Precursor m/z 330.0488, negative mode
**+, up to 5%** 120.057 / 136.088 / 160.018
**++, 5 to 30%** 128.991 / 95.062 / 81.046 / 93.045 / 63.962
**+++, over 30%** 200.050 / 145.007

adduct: [M-H]-
formula: C13H15ClFN3O2S
precursor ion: C13H14ClFN3O2S-
fragments: 200.050 C7H10N3O2S-; 145.007 C4H5N2O2S-; 128.991 C6H3ClF-; 81.046 C4H5N2-; 63.962 O2S-
groups: sulfonamide; benzene ring; pyrazole; aryl fluoride; aryl chloride
smiles: Cn1nccc1S(=O)(=O)NC(C)(C)c1cccc(Cl)c1F
instrument: Bruker timsTOF Pro 2
collision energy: 40 eV
ccs: 168.4
